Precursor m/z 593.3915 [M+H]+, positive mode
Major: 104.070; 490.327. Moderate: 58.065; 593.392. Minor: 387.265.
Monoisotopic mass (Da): 592.3836
Anyone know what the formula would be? C31H52N4O7
Characteristic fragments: 58.065 = dimethyliminium
Candidate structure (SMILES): CCCCCCCCCCCCCC(=O)NC(COC(=O)CN(C)C)C(OC(=O)CN(C)C)c1ccc([N+](=O)[O-])cc1
Instrument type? Orbitrap ID-X
Energy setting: NCE 15%
